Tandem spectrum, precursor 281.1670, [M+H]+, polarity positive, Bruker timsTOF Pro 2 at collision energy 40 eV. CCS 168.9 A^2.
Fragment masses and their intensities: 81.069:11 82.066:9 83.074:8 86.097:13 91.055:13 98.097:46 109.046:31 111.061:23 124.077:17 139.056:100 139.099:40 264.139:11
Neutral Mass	280.1587
Precursor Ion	C15H22FN2O2+
Fragments	139.099 C8H13NO+, 139.056 C8H8FO+, 111.061 C7H8F+, 109.046 C7H6F+, 98.097 C6H12N+
Diagnostic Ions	109.046 = fluorobenzyl
Formula	C15H21FN2O2
Rdbe	6
Groups	amide, secondary amine, benzene ring, pyrrolidine, aryl fluoride
Smiles	Cc1ccc(F)c(OCC(=O)NC2CCNC2(C)C)c1
